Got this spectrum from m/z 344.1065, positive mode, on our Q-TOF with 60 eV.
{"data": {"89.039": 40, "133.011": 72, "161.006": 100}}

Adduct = [M+H]+
Formula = C17H17N3O3S
Fragments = 161.006 C9H5OS+; 133.011 C8H5S+
Groups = amide, methoxy, benzene ring, pyrrolidine, thiophene
Smiles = COC1CC(c2nnc(C)o2)N(C(=O)c2cc3ccccc3s2)C1
